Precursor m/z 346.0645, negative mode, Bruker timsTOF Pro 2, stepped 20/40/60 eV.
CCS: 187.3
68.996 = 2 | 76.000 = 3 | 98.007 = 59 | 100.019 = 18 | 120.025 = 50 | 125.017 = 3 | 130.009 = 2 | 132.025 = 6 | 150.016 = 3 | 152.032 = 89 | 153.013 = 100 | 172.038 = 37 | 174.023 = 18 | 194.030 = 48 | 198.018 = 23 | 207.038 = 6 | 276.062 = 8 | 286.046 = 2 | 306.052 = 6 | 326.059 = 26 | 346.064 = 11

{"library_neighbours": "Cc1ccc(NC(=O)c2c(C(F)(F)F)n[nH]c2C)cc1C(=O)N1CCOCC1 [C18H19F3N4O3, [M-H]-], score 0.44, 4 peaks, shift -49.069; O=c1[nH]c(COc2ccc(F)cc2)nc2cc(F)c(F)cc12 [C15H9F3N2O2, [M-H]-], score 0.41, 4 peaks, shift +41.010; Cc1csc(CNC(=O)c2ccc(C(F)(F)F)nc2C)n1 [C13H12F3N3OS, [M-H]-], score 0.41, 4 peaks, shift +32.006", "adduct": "[M-H]-", "formula": "C14H13F4N3OS", "smiles": "Cc1csc(CNC(=O)NC(c2ccc(F)cc2)C(F)(F)F)n1"}
